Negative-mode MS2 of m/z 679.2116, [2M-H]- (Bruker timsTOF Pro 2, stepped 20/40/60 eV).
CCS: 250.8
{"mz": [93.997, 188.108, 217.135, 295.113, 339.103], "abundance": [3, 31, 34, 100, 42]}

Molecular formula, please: C15H20N2O5S. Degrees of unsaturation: 7. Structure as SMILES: CS(=O)(=O)N1CCCC(C(=O)NC(C(=O)O)c2ccccc2)C1.
